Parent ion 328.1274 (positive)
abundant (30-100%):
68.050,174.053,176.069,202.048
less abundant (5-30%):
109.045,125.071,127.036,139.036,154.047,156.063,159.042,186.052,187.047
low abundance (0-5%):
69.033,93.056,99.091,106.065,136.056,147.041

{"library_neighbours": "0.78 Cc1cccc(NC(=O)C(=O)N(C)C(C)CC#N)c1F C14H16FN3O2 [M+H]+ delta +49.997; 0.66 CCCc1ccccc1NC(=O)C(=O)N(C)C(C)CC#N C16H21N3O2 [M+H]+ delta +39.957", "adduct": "[M+H]+", "formula": "C15H16F3N3O2", "smiles": "CC(CC#N)N(C)C(=O)C(=O)Nc1cccc(CC(F)(F)F)c1", "instrument": "Bruker timsTOF Pro 2", "collision_energy": "40 eV", "ccs": "172.6"}
